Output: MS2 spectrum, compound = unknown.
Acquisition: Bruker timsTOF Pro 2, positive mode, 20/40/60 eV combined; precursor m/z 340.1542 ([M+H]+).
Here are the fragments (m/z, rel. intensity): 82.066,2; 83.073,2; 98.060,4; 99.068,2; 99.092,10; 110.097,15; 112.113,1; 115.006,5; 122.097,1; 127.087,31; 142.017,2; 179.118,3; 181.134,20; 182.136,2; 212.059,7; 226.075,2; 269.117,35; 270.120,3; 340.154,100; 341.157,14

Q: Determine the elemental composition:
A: C15H22ClN5O2
Q: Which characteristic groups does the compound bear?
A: amide, lactam, tertiary amine, piperidine, pyrazole, aryl chloride
Q: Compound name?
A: 2-(4-chloro-1H-pyrazol-1-yl)-N-[1-(1-methyl-2-oxopyrrolidin-3-yl)piperidin-4-yl]acetamide
Q: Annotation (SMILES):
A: CN1CCC(N2CCC(NC(=O)Cn3cc(Cl)cn3)CC2)C1=O
